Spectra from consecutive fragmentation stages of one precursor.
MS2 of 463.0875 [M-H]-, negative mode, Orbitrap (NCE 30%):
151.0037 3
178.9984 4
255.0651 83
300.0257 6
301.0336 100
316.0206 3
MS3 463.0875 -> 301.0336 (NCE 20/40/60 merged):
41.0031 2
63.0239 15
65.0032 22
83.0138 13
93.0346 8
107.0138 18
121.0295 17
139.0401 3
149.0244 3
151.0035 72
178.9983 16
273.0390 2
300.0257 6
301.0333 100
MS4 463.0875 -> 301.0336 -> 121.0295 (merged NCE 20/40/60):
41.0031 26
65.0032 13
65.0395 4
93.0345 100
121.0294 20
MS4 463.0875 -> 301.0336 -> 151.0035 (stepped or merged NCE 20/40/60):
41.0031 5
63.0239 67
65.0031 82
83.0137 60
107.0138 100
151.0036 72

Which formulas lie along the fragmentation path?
C21H19O12- -(C6H10O5)-> C15H9O7- -(C8H4O5)-> C7H5O2-
- Which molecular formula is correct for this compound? C21H20O12
- Canonical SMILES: O=c1c(O)c(-c2ccc(OC3OC(CO)C(O)C(O)C3O)c(O)c2)oc2cc(O)cc(O)c12
- Proper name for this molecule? Spiraeoside
- Which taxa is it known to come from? Allium cepa, Filipendula ulmaria, Pseudognaphalium affine, Filipendula vulgaris and others
